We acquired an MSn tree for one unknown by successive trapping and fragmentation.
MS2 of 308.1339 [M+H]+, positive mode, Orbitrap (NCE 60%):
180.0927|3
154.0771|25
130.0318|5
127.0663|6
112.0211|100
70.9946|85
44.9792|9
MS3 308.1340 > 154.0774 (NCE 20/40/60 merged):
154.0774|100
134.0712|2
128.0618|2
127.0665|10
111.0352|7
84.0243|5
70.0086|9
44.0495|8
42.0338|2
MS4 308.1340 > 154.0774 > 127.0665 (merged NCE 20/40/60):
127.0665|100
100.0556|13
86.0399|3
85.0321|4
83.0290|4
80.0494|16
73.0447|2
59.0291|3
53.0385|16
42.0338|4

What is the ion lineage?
C14H19FN5S+ -(C7H10N2S)-> C7H9FN3+ -(CHN)-> C6H8FN2+
Formula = C14H18FN5S
Smiles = Cc1nc(CN2CCN(c3ncnc(C)c3F)CC2)cs1
